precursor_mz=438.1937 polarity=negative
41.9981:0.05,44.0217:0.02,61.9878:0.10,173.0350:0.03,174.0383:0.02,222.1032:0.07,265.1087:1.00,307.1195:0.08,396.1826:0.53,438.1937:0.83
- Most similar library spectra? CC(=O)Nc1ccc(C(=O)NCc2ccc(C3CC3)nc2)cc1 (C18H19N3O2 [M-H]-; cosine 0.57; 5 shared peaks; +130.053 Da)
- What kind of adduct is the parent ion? [M-H]-
- Empirical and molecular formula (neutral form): C26H25N5O2
- Neutral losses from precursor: C2H2O (ketene) to 396.1826
- Any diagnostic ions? 41.9981 = cyanate
- Functional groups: amide, benzene ring, pyridine, pyrazole
- Best-matching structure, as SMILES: CC(=O)N1CCC(NC(=O)c2cc(-c3ccccc3)nc3c2c(C)nn3C)c2ccccc21
- Instrument: Orbitrap ID-X
- Which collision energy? 20% (normalized)
